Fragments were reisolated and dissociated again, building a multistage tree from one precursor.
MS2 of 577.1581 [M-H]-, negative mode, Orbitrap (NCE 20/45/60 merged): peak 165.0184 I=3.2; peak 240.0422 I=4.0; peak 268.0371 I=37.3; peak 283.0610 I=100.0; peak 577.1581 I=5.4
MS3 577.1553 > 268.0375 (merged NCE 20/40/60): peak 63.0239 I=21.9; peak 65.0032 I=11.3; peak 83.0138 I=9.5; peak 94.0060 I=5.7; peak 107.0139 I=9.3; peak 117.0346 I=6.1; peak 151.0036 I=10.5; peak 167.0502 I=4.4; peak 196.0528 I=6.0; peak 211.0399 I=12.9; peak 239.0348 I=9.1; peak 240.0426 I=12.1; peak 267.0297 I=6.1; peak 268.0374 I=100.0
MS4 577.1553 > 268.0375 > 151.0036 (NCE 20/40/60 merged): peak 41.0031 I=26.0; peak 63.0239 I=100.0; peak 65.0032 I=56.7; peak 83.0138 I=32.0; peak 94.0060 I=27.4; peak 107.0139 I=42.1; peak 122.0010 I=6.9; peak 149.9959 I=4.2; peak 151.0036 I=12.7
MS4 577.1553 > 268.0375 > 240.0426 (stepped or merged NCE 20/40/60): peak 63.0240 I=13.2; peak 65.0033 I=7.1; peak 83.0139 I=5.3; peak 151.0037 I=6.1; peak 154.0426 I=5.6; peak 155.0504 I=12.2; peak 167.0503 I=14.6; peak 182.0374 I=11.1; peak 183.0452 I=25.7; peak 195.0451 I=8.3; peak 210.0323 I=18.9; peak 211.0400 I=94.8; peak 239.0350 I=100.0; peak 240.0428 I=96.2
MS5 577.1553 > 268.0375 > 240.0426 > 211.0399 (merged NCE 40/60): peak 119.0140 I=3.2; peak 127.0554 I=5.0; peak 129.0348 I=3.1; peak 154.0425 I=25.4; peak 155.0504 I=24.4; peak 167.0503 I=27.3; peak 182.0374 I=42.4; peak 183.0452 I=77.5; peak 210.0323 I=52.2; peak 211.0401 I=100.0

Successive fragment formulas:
C27H29O14- -(C12H21O9)-> C15H8O5- -(CO)-> C14H8O4- -(CHO)-> C13H7O3-
FORMULA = C27H30O14
CLASS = Phenylpropanoids and polyketides > Flavonoids
SMILES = COc1cc(OC2OC(COC3OCC(O)C(O)C3O)C(O)C(O)C2O)c2c(=O)cc(-c3ccc(O)cc3)oc2c1
NAME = Yuankanin
